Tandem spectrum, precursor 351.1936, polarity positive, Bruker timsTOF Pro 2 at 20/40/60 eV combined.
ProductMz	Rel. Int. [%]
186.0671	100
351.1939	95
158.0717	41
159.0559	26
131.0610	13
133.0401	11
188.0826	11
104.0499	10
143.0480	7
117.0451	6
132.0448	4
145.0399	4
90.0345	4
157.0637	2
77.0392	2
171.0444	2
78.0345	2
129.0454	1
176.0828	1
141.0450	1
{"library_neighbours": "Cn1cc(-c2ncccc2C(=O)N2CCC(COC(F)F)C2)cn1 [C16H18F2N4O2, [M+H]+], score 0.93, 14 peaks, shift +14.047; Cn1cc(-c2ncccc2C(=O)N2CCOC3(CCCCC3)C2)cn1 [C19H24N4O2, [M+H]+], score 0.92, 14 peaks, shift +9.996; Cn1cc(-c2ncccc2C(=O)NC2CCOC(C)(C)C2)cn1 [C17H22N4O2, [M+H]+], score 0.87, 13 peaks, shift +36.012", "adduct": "[M+H]+", "neutral_mass": "350.1855", "formula": "C19H22N6O", "precursor_ion": "C19H23N6O+", "fragments": "188.0826 C10H10N3O+, 186.0671 C10H8N3O+, 159.0559 C9H7N2O+, 158.0717 C9H8N3+, 133.0401 C7H5N2O+, 131.0610 C8H7N2+, 117.0451 C7H5N2+, 104.0499 C7H6N+", "smiles": "Cn1cc(-c2ncccc2C(=O)N2CCC(c3ccnn3C)CC2)cn1"}
